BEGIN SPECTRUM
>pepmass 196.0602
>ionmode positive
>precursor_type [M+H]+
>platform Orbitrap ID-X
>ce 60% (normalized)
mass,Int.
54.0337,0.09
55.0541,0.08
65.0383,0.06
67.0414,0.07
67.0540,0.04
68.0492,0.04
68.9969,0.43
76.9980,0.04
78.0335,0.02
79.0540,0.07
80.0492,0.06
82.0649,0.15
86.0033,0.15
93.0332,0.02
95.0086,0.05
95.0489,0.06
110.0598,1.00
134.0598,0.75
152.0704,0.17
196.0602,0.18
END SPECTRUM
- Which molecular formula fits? C9H9NO4
- Annotated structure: O=C(O)c1c(O)cc(=O)n2c1CCC2
